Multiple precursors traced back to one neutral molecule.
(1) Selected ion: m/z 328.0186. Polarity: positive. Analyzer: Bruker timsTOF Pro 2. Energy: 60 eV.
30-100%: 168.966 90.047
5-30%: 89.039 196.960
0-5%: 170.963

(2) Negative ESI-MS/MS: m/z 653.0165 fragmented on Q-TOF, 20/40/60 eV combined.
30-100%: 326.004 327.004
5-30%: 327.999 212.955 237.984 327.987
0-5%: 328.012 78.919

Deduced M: 327.0113 from 328.0186 as [M+H]+; 327.0119 from 653.0165 as [2M-H]-.
1. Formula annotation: C13H14BrNO4
2. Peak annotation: from the [M+H]+ precursor, 196.960 C8H6BrO+, 168.966 C7H6Br+, 90.047 C7H6+, 89.039 C7H5+
3. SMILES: Cc1cc(Br)ccc1C(=O)N1CCOC(C(=O)O)C1
4. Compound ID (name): 4-(4-bromo-2-methylbenzoyl)morpholine-2-carboxylic acid
